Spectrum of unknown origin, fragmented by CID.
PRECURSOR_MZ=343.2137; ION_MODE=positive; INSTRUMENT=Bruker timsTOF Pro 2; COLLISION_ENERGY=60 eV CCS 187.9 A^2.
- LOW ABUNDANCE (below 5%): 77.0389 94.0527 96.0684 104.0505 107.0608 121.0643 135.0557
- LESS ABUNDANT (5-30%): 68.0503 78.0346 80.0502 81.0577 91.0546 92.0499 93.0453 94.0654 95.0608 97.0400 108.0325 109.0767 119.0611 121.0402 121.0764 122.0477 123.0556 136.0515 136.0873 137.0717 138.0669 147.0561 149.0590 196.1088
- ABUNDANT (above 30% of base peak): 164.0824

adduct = [M+H]+
neutral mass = 342.2056
precursor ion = C19H27N4O2+
fragments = 164.0824 C8H10N3O+; 123.0556 C6H7N2O+; 95.0608 C5H7N2+
formula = C19H26N4O2
rdbe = 9
groups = methoxy, urea, benzene ring, pyrazole
smiles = COCCn1nc(C)c(NC(=O)N2CC(C)C2c2ccccc2)c1C
